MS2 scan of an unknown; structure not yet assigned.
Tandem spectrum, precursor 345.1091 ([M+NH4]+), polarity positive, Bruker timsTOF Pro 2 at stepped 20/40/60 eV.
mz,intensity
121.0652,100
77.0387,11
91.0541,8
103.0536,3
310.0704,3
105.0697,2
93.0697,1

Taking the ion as [M+NH4]+, the neutral mass is 345.1091 - 18.0338 = 327.0753 Da.
formula_candidates=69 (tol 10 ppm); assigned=C15H15F2NO3S; error=+3.7 ppm; rdbe=8
Main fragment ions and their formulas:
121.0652 C8H9O+, loss of C7H10F2N2O2S
91.0541 C7H7+, loss of C8H12F2N2O3S; benzyl/tropylium
77.0387 C6H5+, loss of C9H14F2N2O3S; phenyl
Proposed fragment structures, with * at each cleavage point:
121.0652 *Cc1cccc(CO)c1
77.0387 *c1cccc(*)c1
These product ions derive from Cc1cc(F)c(S(=O)(=O)NCc2cccc(CO)c2)cc1F, molecular formula C15H15F2NO3S.
